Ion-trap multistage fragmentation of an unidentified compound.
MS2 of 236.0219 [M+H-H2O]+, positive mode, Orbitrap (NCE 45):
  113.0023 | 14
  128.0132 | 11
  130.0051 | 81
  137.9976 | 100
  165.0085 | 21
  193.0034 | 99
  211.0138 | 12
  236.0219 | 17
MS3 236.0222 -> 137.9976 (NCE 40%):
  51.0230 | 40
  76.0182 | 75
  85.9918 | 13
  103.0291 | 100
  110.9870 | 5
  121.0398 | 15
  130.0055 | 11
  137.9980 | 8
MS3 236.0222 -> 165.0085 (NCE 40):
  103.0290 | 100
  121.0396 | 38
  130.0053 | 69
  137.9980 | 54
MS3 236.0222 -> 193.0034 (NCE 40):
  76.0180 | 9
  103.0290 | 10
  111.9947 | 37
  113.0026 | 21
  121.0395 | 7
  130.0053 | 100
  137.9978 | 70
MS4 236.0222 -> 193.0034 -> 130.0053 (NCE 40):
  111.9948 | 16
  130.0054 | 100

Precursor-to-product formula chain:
C10H7ClN3O2+ -(C2H3O)-> C8H4ClN3O+
FORMULA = C10H8ClN3O3
SMILES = COc1cc(C(=O)O)n(-c2ncccc2Cl)n1
